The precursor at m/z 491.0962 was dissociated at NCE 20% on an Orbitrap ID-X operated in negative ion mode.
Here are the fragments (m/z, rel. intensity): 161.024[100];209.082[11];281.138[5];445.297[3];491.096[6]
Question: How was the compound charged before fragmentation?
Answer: [M+Cl]-
Question: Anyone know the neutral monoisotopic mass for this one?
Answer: 456.1268
Question: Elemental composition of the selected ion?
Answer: C20H24ClO12-
Question: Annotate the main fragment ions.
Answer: 209.082 C11H13O4-; 161.024 C9H5O3-
Question: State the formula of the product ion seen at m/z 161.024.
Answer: C9H5O3-
Question: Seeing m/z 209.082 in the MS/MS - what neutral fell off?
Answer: C9H11ClO8
Question: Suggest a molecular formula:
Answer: C20H24O12
Question: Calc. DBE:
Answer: 9
Question: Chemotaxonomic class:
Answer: Coumarin glycosides
Question: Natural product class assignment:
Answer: Shikimates and Phenylpropanoids; Coumarins
Question: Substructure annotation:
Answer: alcohol; glycoside; benzene ring
Question: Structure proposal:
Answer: O=c1ccc2ccc(OC3OC(COC4OCC(O)C(O)C4O)C(O)C(O)C3O)cc2o1
Question: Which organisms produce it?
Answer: Stellera chamaejasme
